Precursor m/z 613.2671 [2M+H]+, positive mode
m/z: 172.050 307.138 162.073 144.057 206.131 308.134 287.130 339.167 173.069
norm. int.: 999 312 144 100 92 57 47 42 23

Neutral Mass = 306.1292
Formula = C15H16F2N4O
Fragments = 287.130 C15H16FN4O+; 172.050 C9H6N3O+
Smiles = FC1(F)CCN(C(=O)c2cccc(-c3ncn[nH]3)c2)CC1C
Instrument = Bruker timsTOF Pro 2
Collision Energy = 60 eV
Ccs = 237.3
